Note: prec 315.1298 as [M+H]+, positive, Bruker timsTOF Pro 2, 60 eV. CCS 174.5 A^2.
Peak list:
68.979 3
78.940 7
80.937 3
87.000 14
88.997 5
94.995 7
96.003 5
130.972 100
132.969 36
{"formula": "C15H23ClN2OS", "smiles": "C1CN(Cc2ccc(Cl)s2)CCC1NC(=O)CCCC"}
